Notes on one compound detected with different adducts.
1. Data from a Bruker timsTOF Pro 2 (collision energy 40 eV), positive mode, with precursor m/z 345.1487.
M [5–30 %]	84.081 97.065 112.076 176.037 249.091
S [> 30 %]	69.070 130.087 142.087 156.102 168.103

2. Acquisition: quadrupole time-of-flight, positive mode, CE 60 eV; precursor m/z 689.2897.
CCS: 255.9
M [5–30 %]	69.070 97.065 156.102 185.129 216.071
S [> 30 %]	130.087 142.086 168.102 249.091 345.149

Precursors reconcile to 344.1414 from 345.1487 as [M+H]+; 344.1412 from 689.2897 as [2M+H]+.
{"formula": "C15H24N2O5S", "fragments": "from the [M+H]+ precursor, 130.087 C6H12NO2+, 112.076 C6H10NO+, 97.065 C6H9O+, 84.081 C5H10N+, 69.070 C5H9+", "smiles": "O=C(O)C1CCCN(S(=O)(=O)C2CN(C(=O)C3CCCC3)C2)C1", "name": "(3R)-1-[(1-cyclopentanecarbonylazetidin-3-yl)sulfonyl]piperidine-3-carboxylic acid"}
